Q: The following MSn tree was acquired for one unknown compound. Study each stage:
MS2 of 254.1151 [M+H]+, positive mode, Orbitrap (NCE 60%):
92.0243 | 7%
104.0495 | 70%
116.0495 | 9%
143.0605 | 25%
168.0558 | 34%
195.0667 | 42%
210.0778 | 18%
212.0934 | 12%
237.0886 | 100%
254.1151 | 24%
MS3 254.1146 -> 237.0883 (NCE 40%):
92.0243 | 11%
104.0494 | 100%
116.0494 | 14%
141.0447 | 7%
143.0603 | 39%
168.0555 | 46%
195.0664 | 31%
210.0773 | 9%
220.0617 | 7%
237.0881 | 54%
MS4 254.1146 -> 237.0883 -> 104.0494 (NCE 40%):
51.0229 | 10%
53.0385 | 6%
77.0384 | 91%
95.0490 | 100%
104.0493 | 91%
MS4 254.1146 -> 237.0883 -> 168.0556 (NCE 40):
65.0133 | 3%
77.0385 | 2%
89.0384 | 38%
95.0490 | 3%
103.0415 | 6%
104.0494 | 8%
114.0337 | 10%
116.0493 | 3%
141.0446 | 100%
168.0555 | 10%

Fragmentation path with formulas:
C12H12N7+ -(H3N)-> C12H9N6+
Q: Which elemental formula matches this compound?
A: C12H11N7
Q: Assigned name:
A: triamterene
Q: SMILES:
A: Nc1nc(N)c2nc(-c3ccccc3)c(N)nc2n1
